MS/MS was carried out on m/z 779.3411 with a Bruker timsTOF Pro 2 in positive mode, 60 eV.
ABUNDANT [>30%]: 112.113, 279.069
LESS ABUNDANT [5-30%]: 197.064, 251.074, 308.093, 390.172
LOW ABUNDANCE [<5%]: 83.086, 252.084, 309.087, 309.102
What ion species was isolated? [2M+H]+. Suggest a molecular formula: C19H21F2N5O2. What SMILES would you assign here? O=C(Nc1nc(-c2c(F)cccc2F)n[nH]1)C1CC(=O)N(C2CCCCC2)C1.
